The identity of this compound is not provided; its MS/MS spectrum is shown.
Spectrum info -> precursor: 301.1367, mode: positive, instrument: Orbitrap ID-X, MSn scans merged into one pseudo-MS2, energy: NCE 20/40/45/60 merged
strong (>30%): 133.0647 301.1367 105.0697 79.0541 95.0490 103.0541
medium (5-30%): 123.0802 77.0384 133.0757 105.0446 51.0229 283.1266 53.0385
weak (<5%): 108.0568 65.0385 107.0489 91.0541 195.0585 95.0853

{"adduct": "[M+H]+", "neutral_mass": "300.1296", "fragments": "283.1266 C17H19N2S+, 133.0647 C9H9O+, 105.0697 C8H9+, 103.0541 C8H7+, 77.0384 C6H5+, 53.0385 C4H5+", "formula": "C17H20N2OS", "smiles": "Cc1cc(C)cc(C(=O)Nc2nc3c(s2)CC(C)CC3)c1"}
